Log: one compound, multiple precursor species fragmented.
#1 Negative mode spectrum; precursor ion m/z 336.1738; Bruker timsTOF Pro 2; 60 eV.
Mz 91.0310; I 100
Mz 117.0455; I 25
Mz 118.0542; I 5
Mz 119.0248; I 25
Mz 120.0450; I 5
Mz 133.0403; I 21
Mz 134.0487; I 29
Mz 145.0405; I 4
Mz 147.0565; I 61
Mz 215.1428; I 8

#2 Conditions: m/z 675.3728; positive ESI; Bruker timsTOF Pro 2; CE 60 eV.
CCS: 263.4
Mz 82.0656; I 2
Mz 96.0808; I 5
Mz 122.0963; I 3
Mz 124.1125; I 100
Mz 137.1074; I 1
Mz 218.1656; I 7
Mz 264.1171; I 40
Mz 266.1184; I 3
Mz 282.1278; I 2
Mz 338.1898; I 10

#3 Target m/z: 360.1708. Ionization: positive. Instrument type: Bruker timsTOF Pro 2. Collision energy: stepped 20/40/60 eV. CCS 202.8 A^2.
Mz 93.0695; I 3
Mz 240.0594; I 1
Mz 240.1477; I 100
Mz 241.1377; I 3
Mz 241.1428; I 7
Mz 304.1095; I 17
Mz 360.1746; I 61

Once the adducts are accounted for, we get 337.1811 from 336.1738 as [M-H]-; 337.1828 from 675.3728 as [2M+H]+; 337.1816 from 360.1708 as [M+Na]+.
State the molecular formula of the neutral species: C17H27N3O2S
Give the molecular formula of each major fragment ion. from the [2M+H]+ precursor, 338.1898 C17H28N3O2S+, 264.1171 C13H18N3OS+, 218.1656 C13H20N3+, 124.1125 C8H14N+, 96.0808 C6H10N+
Best-matching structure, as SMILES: C=CCN1CCC(Nc2ccc(S(=O)(=O)C(C)(C)C)nc2)CC1
